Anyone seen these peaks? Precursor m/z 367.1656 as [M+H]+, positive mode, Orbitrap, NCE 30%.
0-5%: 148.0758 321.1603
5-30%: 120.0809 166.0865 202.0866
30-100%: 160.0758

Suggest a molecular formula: C21H22N2O4. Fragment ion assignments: 321.1603 C20H21N2O2+; 202.0866 C12H12NO2+; 166.0865 C9H12NO2+; 160.0758 C10H10NO+; 120.0809 C8H10N+. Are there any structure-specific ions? 120.0809 = phenylalanine immonium. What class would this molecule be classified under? Amino acids, peptides, and analogues. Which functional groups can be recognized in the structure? carboxylic acid; amide; methoxy; benzene ring; indole. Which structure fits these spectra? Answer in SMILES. COc1cccc2ccn(CCC(=O)NC(Cc3ccccc3)C(=O)O)c12. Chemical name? EiM08-13459.
